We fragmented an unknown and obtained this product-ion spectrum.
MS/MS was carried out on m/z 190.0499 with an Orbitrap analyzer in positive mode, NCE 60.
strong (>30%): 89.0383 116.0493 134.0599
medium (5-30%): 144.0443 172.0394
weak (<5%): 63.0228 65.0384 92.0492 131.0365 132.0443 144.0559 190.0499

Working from [M+H]+: M = 190.0499 - 1.0073 = 189.0426 Da.
Candidate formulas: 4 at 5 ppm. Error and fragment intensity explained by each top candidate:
C10H7NO3 +0.2 ppm, 99%
C8H9F2NS +1.3 ppm, 19%
C5H8ClN5O +4.7 ppm, 1%
C5H10F3NOS -4.7 ppm, 0%
Evidence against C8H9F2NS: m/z 172.0394 is matched only by C10H6NO2+ from C10H7NO3.
Given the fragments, C10H7NO3 is the most plausible formula (+0.2 ppm; RDBE 8).
With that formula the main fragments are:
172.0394 C10H6NO2+, loss of water (H2O)
144.0443 C9H6NO+, loss of formic acid (or H2O + CO) (CH2O2)
116.0493 C8H6N+, loss of C2H2O3
Substructure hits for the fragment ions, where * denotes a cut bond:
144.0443 *c1ccc2cccnc2c1O
Correct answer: O=C(O)c1ccc2cccnc2c1O with formula C10H7NO3
